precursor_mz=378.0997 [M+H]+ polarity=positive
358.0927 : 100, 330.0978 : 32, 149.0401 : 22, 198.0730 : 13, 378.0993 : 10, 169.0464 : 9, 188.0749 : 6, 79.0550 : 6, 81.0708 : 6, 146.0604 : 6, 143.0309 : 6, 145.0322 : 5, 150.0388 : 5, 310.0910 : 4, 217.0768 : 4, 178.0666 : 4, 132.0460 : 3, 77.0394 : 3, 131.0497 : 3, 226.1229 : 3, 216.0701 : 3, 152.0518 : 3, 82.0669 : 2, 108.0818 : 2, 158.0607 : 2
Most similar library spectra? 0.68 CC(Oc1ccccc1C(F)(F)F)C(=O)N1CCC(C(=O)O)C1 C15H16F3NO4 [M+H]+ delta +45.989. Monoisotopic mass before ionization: 377.0909. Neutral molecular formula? C16H18F3NO4S. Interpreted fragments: 358.0927 C16H18F2NO4S+, 198.0730 C10H10F2NO+, 169.0464 C9H7F2O+, 149.0401 C9H6FO+, 146.0604 C9H8NO+, 145.0322 C6H9O2S+, 143.0309 C7H5F2O+, 81.0708 C6H9+. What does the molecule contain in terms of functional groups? amide; sulfone; benzene ring; trifluoromethyl. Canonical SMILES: CC(Oc1ccccc1C(F)(F)F)C(=O)N1CC(C2CS(=O)(=O)C2)C1. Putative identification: 3-(1-{2-[2-(trifluoromethyl)phenoxy]propanoyl}azetidin-3-yl)-1lambda6-thietane-1,1-dione. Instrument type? Bruker timsTOF Pro 2. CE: 20/40/60 eV combined. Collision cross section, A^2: 179.9.
